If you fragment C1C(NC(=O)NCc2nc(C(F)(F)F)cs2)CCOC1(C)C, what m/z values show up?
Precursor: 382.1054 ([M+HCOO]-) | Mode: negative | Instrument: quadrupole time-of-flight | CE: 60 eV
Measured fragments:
81.976/100 C3NS-
151.979/29 C4HF3NS-
131.972/22 C4F2NS-
88.001/2
